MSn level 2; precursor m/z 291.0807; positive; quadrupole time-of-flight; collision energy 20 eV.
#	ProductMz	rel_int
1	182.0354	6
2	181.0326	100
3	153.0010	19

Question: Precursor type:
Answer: [M+H]+
Question: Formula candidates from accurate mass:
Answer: C14H14N2O3S (+3.1 ppm), C7H14F3N4O3P (-7.4 ppm), C6H13ClF2N6O3 (+9.8 ppm); 54 CHNOPSFCl formulas within 10 ppm
Question: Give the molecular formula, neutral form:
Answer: C14H14N2O3S
Question: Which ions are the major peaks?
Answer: 181.0326 C9H9O2S+; 153.0010 C7H5O2S+
Question: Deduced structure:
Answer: CCS(=O)c1ccccc1C(=O)Nc1ncccc1O
